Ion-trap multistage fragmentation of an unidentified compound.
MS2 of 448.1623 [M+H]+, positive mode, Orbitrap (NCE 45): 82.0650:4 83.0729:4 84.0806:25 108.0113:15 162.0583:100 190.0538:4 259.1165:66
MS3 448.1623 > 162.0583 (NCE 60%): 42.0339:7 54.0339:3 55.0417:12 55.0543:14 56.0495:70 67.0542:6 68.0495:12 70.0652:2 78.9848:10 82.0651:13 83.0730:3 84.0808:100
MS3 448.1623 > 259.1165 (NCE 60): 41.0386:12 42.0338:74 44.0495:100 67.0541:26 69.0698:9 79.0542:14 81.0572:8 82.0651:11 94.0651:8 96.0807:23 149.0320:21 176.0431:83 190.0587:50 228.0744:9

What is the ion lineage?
C18H25F3N5O3S+ -(C12H13F3N4O)-> C6H12NO2S+
C18H25F3N5O3S+ -(C7H11NO3S)-> C11H14F3N4+
Deduce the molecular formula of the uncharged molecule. C18H24F3N5O3S
2D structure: CS(=O)(=O)N1CCC(C(=O)N2CC3CN(c4nccc(C(F)(F)F)n4)CC3C2)CC1
